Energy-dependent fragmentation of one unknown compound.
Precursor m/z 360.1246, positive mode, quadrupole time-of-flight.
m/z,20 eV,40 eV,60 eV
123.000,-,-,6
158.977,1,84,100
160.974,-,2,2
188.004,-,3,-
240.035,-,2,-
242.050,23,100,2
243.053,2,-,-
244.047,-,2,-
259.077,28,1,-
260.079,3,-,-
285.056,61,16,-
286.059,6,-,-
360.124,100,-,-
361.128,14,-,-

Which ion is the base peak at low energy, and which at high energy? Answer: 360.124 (C16H24Cl2N3O2+) and 158.977 (C7H5Cl2+), respectively.
Adduct	[M+H]+
Fragments	285.056 C13H15Cl2N2O+; 259.077 C12H17Cl2N2+; 242.050 C12H14Cl2N+; 158.977 C7H5Cl2+
Formula	C16H23Cl2N3O2
Smiles	CC(CO)NC(=O)NC1CCN(Cc2cc(Cl)cc(Cl)c2)CC1
